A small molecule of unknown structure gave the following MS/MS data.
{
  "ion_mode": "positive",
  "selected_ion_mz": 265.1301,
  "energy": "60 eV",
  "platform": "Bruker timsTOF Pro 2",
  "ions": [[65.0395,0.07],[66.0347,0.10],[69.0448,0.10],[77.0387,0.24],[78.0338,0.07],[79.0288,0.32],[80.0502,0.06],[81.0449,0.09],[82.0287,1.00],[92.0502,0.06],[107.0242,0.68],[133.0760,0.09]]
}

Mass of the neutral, [M+H]+ basis: 265.1301 - 1.0073 = 264.1228 Da
Mass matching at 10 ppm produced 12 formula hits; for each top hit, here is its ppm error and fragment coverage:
C12H16N4O3 +2.2 ppm, 100%
C10H18F2N4S +3.0 ppm, 74%
C10H13FN8 -7.2 ppm, 100%
Both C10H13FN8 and C12H16N4O3 rationalize the MS/MS pattern to the same extent, and the correct formula is C12H16N4O3 (+2.2 ppm, RDBE 7).
Interpretation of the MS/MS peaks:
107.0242 C5H3N2O+, loss of C7H14N2O2
80.0502 C5H6N+, loss of C7H11N3O3
66.0347 C4H4N+, loss of C8H13N3O3
65.0395 C5H5+, loss of C7H12N4O3
The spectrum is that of 1,3-dimethyl-2,4-dioxo-6-{[(oxolan-3-yl)methyl]amino}-1,2,3,4-tetrahydropyrimidine-5-carbonitrile, C12H16N4O3, SMILES Cn1c(NCC2CCOC2)c(C#N)c(=O)n(C)c1=O.
